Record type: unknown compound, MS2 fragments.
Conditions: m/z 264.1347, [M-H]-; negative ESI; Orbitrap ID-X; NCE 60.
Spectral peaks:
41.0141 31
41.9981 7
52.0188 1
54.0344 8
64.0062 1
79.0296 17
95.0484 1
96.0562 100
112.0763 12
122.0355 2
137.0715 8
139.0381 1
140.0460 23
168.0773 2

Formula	C13H19N3O3
Smiles	CCOC(=O)c1[nH]nc(NC(=O)C(C)C2CC2)c1C
